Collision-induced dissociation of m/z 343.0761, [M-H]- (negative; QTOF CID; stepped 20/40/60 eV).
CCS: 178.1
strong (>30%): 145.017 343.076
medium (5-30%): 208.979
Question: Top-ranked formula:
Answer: C17H16N2O4S
Question: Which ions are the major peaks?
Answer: 208.979 C8H3NO4S-, 145.017 C8H3NO2-
Question: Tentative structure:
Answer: Cc1ccc(C)c(N(C)S(=O)(=O)c2ccc3c(c2)C(=O)NC3=O)c1
